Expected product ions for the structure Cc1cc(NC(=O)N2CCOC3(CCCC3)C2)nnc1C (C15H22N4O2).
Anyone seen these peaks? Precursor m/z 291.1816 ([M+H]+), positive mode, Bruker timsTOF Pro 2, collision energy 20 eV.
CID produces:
Short (below 5%): 168.1024 [C9H14NO2+]. Tall (above 30% of base peak): 142.1228 [C8H16NO+] 150.0665 [C7H8N3O+] 291.1820 [C15H23N4O2+].
Ion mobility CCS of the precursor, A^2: 172.2
